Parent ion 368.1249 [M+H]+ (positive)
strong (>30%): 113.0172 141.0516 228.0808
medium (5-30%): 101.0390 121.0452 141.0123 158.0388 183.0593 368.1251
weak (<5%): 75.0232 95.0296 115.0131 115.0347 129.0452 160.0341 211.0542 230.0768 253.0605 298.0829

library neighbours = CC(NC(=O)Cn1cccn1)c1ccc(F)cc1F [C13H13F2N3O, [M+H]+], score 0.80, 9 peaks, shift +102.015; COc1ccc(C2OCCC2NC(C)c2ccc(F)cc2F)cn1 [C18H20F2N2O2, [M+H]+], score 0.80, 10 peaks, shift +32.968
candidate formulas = C10H19FN7O5P (+1.9 ppm), C17H19F2N3O2S (+2.8 ppm), C19H17F4NO2 (-5.2 ppm); 101 CHNOPSFCl formulas within 10 ppm
formula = C17H19F2N3O2S
precursor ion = C17H20F2N3O2S+
fragments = 298.0829 C13H14F2N3OS+; 141.0516 C8H7F2+; 121.0452 C8H6F+; 113.0172 C4H5N2S+; 101.0390 C8H5+
name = N-[4-({[1-(2,4-difluorophenyl)ethyl]carbamoyl}methyl)-1,3-thiazol-2-yl]-2-methylpropanamide
smiles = CC(C)C(=O)Nc1nc(CC(=O)NC(C)c2ccc(F)cc2F)cs1
instrument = Bruker timsTOF Pro 2
collision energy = stepped 20/40/60 eV
ccs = 192.4
